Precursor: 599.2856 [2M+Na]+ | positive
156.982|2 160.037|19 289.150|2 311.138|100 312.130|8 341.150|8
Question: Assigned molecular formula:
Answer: C16H20N2O3
Question: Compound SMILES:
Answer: c1(C)cccc(C(=O)N2C(C(=O)O)CC3CCCCC32)n1
Question: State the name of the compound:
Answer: 1-(6-methylpyridine-2-carbonyl)-octahydro-1H-indole-2-carboxylic acid
Question: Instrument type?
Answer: Bruker timsTOF Pro 2
Question: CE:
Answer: 20/40/60 eV combined
Question: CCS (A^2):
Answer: 233.9
